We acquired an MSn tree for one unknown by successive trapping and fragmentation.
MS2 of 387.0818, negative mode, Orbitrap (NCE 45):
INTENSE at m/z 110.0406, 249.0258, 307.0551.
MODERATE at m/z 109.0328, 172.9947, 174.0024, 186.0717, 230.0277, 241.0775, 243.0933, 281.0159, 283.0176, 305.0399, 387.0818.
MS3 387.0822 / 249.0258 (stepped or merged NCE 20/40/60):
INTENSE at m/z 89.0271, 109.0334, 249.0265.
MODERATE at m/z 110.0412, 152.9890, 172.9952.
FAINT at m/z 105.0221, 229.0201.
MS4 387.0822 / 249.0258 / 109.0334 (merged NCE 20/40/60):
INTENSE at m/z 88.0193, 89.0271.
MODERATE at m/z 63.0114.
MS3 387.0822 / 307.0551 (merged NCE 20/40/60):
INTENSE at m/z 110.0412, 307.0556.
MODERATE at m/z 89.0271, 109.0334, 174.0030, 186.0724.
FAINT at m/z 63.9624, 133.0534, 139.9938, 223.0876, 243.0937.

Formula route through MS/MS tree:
C19H16FN2O4S-, minus C2H5FO2 gives C17H11N2O2S-
Which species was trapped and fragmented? [M-H]-
What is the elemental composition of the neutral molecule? C19H17FN2O4S
Predicted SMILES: CN(Cc1ccco1)C(=O)c1cccc(S(=O)(=O)Nc2ccccc2F)c1
